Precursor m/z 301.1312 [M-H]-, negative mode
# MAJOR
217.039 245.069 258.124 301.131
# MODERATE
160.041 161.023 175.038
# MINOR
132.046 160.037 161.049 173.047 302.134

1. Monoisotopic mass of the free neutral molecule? 302.1379
2. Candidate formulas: C8H24ClN6O2P (-0.7 ppm), C15H18N4O3 (+1.9 ppm), C15H26O2S2 (+3.5 ppm); 32 CHNOPSFCl formulas within 10 ppm
3. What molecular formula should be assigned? C15H18N4O3
4. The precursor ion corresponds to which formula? C15H17N4O3-
5. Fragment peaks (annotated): 245.069 C11H9N4O3-; 217.039 C9H5N4O3-
6. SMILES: CC1(C)CN(C(=O)c2cnc3[nH]c(=O)[nH]c(=O)c3c2)C1(C)C
7. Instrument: Bruker timsTOF Pro 2
8. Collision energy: 40 eV
9. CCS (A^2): 177.5
